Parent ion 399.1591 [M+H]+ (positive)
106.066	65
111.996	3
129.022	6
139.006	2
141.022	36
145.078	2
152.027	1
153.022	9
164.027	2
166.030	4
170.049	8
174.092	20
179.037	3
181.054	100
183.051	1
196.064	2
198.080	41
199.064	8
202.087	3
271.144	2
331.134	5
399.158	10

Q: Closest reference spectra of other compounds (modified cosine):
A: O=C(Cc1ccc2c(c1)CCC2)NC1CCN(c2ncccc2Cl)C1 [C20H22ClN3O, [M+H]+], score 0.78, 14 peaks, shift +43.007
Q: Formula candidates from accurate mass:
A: C21H23ClN4O2 (+2.2 ppm), C15H24F6O5 (-2.4 ppm), C16H20F6N4O (-5.8 ppm); 136 CHNOPSFCl formulas within 10 ppm
Q: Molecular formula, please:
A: C21H23ClN4O2
Q: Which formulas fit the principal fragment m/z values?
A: 198.080 C9H13ClN3+, 181.054 C9H10ClN2+, 174.092 C11H12NO+, 170.049 C7H9ClN3+, 153.022 C7H6ClN2+, 141.022 C6H6ClN2+, 129.022 C5H6ClN2+, 106.066 C7H8N+
Q: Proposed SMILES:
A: O=C(Cc1ccc(NC(=O)C2CC2)cc1)NC1CCN(c2ncccc2Cl)C1
Q: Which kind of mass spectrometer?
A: Bruker timsTOF Pro 2
Q: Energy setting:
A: 40 eV
Q: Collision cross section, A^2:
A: 187.3
